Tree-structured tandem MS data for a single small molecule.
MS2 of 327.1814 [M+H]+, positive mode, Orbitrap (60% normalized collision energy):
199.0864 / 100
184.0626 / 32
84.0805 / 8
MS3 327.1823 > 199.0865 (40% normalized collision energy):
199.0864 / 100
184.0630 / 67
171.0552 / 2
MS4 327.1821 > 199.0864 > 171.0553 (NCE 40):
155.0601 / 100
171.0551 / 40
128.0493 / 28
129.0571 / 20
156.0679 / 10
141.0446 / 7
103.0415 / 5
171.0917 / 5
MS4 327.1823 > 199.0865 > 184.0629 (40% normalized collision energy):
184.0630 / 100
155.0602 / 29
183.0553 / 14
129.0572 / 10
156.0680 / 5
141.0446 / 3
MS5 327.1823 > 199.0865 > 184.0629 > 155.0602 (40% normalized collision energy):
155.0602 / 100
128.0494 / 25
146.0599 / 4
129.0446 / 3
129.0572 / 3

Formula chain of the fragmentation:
C18H23N4O2+ -(C6H12N2O)-> C12H11N2O+ -(C2H4)-> C10H7N2O+
C18H23N4O2+ -(C6H12N2O)-> C12H11N2O+ -(CH3)-> C11H8N2O+ -(CHO)-> C10H7N2+
What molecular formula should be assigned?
C18H22N4O2
Annotation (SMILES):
CCc1cc(NC(=O)N2CCCC(C(N)=O)C2)c2ccccc2n1
